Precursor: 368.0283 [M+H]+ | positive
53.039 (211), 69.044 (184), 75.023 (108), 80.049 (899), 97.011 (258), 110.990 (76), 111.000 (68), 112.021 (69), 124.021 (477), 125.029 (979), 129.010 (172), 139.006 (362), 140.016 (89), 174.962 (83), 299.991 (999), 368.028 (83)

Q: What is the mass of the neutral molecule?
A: 367.0216
Q: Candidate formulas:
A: C21H6FN3OS (-1.5 ppm), C15H14ClN3O2S2 (-1.6 ppm), C12H5F3N7O2P (+4.3 ppm); 79 CHNOPSFCl formulas within 5 ppm
Q: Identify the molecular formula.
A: C15H14ClN3O2S2
Q: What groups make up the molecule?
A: sulfonamide; benzene ring; thiophene; pyrazole; aryl chloride
Q: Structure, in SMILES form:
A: O=S(=O)(NCC(c1ccsc1)n1cccn1)c1ccccc1Cl
Q: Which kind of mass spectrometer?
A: Orbitrap ID-X, MSn scans merged into one pseudo-MS2
Q: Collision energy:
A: merged NCE 15/20/40/60
